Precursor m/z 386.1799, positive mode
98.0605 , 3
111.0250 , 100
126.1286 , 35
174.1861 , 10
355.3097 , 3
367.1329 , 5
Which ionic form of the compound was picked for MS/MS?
[M+H]+
Possible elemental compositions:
C19H28FNO4S (+0.8 ppm), C16H33Cl2N3OS (+1.3 ppm), C18H27NO8 (-2.7 ppm); 74 CHNOPSFCl formulas within 10 ppm
So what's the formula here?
C19H28FNO4S
What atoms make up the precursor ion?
C19H29FNO4S+
Can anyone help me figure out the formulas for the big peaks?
126.1286 C8H16N+; 111.0250 C6H4FO+
Structure, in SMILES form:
CC(C)C(C)N(C1CC1)S(=O)(=O)c1ccc(OC2CCOCC2)c(F)c1
Instrument:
Bruker timsTOF Pro 2
Energy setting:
20/40/60 eV combined
CCS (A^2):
297.4
